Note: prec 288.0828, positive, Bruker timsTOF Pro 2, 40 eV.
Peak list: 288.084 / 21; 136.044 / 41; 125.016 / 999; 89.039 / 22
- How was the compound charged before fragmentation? [M+H]+
- Monoisotopic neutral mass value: 287.0747
- Precursor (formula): C13H19ClNO2S+
- Assigned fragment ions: 136.044 C4H10NO2S+; 125.016 C7H6Cl+
- Any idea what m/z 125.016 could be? C7H6Cl+
- m/z 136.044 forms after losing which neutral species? C9H9Cl
- Can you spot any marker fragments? 125.016 = chlorobenzyl
- Assigned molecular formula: C13H18ClNO2S
- Double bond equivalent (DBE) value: 5
- Key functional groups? sulfone, tertiary amine, benzene ring, aryl chloride
- Annotation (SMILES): O=S1(=O)CCN(CCCc2ccc(Cl)cc2)CC1
